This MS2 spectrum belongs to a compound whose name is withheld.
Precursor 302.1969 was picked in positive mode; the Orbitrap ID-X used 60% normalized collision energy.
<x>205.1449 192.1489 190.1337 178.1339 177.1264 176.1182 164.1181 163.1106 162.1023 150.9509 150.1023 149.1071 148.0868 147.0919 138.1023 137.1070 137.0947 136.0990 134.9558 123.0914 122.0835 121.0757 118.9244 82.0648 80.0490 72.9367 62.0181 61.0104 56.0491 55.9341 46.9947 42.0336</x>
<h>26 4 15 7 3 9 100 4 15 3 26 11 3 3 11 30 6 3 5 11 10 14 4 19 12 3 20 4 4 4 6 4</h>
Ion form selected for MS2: [M+H]+. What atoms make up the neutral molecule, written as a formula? C16H23N5O. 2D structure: Cc1nc(C)c(C)c(N2CCN(Cc3cc(C)on3)CC2)n1.
